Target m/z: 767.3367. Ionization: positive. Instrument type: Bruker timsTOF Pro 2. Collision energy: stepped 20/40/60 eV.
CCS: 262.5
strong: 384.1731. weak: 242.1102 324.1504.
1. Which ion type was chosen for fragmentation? [2M+H]+
2. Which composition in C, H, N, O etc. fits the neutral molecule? C21H22FN3O3
3. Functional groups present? amide, methoxy, benzene ring, imidazole, aryl fluoride
4. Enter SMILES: COC(C(=O)Nc1ccc2[nH]c(Cc3ccccc3F)nc2c1)C1CCOC1
